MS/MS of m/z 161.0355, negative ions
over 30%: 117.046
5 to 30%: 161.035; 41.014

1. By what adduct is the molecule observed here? [M-H]-
2. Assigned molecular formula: C8H6N2O2
3. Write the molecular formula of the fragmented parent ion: C8H5N2O2-
4. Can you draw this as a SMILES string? O=C(O)c1ccc2nc[nH]c2c1
5. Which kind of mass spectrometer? Orbitrap ID-X, MSn scans merged into one pseudo-MS2
6. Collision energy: stepped or merged NCE 20/30/40/60
